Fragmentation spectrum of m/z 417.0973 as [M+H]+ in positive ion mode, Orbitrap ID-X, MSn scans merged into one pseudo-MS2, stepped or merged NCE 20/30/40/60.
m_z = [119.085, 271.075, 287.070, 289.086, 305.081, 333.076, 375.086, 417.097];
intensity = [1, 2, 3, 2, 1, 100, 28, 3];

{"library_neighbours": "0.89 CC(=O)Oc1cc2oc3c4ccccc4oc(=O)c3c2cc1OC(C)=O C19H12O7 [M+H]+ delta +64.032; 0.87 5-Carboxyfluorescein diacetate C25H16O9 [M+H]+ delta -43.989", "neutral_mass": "416.0896", "formula": "C24H16O7", "fragments": "375.086 C22H15O6+; 333.076 C20H13O5+", "smiles": "CC(=O)Oc1ccc2c(c1)Oc1cc(OC(C)=O)ccc1C21OC(=O)c2ccccc21", "name": "Fluorescein diacetate"}
